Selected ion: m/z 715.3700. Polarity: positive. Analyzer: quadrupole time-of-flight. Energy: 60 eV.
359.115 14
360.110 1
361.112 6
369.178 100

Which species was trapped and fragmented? [2M+Na]+
Formula: C19H26N2O4
MS2 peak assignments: 369.178 C19H26N2NaO4+
